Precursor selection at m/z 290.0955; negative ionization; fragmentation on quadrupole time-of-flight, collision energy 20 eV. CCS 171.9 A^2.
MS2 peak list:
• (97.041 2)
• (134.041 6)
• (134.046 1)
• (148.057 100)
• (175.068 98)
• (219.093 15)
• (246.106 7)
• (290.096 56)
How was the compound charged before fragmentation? [M-H]-
Possible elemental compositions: C14H14FN3O3 (+2.9 ppm), C9H17N5O4S (+9.1 ppm), C7H19F2N5OS2 (+9.9 ppm); 36 CHNOPSFCl formulas within 10 ppm
Which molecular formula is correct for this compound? C14H14FN3O3
Report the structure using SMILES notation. Cc1cc(F)ccc1-n1ccc(C(=O)N(C)CC(=O)O)n1
